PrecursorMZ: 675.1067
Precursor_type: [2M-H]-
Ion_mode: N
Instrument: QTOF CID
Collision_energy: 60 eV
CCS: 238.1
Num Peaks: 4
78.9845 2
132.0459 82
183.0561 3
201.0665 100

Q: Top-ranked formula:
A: C14H14N2O6S
Q: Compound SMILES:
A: Cc1ccc2oc(C(=O)N3CCS(=O)(=O)CC3C(=O)O)cc2n1
